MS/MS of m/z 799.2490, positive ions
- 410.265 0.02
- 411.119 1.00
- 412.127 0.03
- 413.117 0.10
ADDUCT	[2M+Na]+
FORMULA	C19H21ClN4O3
PRECURSOR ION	C38H42Cl2N8NaO6+
INSTRUMENT	Bruker timsTOF Pro 2
COLLISION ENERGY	20 eV
CCS	275.1
